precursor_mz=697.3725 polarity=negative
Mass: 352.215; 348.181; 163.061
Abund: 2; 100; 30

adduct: [2M-H]-
formula: C20H23N5O
fragments: 348.181 C20H22N5O-; 163.061 C7H7N4O-
smiles: O=C(NCc1nc(C2CC2)n[nH]1)N1C2C=C(c3ccccc3)CC1CC2
instrument: Bruker timsTOF Pro 2
collision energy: 40 eV
ccs: 276.0
